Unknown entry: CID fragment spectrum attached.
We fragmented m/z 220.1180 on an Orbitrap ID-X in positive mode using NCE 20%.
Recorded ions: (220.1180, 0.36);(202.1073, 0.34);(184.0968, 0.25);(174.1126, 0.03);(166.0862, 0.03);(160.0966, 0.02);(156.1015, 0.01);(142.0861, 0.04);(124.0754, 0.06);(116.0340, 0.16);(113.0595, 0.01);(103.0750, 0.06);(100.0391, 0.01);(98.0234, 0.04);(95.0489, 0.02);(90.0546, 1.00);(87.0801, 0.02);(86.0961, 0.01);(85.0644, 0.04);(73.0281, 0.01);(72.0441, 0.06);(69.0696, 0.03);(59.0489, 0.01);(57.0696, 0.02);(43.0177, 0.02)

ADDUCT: [M+H]+
FORMULA: C9H17NO5
SMILES: C(CNC(=O)C(O)C(C)(C)CO)C(=O)O
NAME: pantothenic acid
